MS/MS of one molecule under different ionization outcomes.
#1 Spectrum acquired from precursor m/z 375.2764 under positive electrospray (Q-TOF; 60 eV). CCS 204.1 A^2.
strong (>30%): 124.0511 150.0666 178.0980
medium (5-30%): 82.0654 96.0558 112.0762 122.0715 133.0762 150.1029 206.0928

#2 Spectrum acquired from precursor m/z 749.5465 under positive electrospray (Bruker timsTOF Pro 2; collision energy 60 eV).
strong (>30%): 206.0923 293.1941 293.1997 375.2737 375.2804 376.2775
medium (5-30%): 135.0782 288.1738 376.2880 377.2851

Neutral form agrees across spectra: 374.2691 from 375.2764 as [M+H]+; 374.2696 from 749.5465 as [2M+H]+.
From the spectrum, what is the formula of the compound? C21H34N4O2. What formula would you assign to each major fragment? from the [2M+H]+ precursor, 375.2737 C21H35N4O2+; 206.0923 C10H12N3O2+. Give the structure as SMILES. CC(C)C(C)NC(=O)C1CCN(c2cncc(OCC3CCCC3)n2)CC1. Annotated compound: 1-[6-(cyclopentylmethoxy)pyrazin-2-yl]-N-(3-methylbutan-2-yl)piperidine-4-carboxamide.
